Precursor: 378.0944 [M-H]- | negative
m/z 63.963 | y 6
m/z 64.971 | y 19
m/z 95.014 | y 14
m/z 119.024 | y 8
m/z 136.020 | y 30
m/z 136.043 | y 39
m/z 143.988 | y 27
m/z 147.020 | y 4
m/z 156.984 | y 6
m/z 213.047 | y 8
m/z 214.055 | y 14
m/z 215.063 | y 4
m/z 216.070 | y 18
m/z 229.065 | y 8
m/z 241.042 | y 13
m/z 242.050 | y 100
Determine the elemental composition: C17H18FN3O4S. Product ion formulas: 136.043 C4H10NO2S-, 136.020 C7H3FNO-, 64.971 HO2S-. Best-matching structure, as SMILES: CCN(CC)S(=O)(=O)c1ccc(=O)n(Cc2nc3cc(F)ccc3o2)c1. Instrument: Bruker timsTOF Pro 2. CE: 40 eV. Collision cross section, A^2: 182.6.
